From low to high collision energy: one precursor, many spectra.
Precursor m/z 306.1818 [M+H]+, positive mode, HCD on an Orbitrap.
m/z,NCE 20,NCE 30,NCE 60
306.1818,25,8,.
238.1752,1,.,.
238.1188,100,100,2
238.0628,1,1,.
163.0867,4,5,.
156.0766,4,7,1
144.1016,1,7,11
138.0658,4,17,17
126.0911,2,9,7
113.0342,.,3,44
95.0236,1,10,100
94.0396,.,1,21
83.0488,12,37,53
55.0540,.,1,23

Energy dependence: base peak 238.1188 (C11H16N3O3+) at low CE -> 95.0236 (C4H3N2O+) at high CE.
Top-ranked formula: C16H23N3O3. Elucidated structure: O=C(c1ccnn1C1CCCC1)N1CCOCC12CCOC2.
